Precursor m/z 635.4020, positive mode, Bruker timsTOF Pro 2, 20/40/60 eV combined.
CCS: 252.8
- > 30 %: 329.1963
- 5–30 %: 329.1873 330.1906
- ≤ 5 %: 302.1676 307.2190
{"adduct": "[2M+Na]+", "formula": "C16H26N4O2"}
